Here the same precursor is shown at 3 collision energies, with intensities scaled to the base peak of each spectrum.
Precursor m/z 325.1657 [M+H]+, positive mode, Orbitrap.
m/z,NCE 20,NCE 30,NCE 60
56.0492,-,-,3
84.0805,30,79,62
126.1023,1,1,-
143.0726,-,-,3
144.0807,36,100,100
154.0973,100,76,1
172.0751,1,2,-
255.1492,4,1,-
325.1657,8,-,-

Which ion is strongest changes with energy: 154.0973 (C7H12N3O+) at the low end, 144.0807 (C10H10N+) at the high end.
Question: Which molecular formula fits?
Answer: C18H20N4O2
Question: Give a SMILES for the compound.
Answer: O=C(Cc1c[nH]c2c(C)cccc12)N1CCCCC1c1ncon1
Question: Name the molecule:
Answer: 2-(7-methyl-1H-indol-3-yl)-1-[2-(1,2,4-oxadiazol-3-yl)piperidin-1-yl]ethan-1-one
